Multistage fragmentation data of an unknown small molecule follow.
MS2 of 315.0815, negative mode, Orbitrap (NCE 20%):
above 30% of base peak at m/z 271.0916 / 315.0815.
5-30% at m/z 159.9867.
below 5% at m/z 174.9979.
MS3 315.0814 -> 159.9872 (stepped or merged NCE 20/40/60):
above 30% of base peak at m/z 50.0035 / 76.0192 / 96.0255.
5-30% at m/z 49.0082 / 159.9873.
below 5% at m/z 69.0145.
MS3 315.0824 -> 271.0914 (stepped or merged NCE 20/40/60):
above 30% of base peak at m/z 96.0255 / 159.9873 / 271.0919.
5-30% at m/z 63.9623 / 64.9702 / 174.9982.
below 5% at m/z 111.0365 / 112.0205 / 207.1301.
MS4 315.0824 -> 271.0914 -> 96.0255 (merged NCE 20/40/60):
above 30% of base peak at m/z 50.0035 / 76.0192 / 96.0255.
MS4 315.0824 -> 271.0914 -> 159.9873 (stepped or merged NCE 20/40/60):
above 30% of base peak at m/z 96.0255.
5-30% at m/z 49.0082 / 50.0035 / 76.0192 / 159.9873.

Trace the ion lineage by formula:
C13H16FN2O4S- -(C8H13NO2)-> C5H3FNO2S-
C13H16FN2O4S- -(CO2)-> C12H16FN2O2S- -(C7H13NO2S)-> C5H3FN-
C13H16FN2O4S- -(CO2)-> C12H16FN2O2S- -(C7H13N)-> C5H3FNO2S-
Which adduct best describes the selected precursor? [M-H]-
Provide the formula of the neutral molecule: C13H17FN2O4S
Structure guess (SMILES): CCC1(C(=O)O)CCN(S(=O)(=O)c2cncc(F)c2)CC1
